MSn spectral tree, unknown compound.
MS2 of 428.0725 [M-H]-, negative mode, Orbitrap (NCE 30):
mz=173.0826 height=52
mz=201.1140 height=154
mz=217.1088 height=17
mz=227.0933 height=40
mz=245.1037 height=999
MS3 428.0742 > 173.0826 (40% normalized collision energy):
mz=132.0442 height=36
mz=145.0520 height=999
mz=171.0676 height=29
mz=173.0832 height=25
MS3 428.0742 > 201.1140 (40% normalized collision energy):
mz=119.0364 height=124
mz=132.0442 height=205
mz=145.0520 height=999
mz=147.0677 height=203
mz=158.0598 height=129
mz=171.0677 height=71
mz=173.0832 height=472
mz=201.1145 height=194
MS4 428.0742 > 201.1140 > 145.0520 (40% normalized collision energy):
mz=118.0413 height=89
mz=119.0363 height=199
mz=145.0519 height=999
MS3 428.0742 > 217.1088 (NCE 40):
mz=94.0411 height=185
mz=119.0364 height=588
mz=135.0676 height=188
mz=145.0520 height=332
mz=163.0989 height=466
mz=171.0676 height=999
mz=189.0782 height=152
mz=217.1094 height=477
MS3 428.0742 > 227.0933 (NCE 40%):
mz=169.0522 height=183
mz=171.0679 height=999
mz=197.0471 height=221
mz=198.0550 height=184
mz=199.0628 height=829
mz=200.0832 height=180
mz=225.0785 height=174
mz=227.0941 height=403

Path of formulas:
C19H19BrN5O2- -(C10H10BrNO2)-> C9H9N4-
C19H19BrN5O2- -(C8H6BrNO2)-> C11H13N4- -(C4H8)-> C7H5N4-
C19H19BrN5O2- -(C8H6BrNO)-> C11H13N4O-
C19H19BrN5O2- -(C7H8BrNO)-> C12H11N4O-
Q: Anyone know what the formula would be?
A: C19H20BrN5O2
Q: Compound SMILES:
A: c1c(Br)cccc1N1CC(C(=O)Nc2cncnc2N2CCCC2)CC1=O
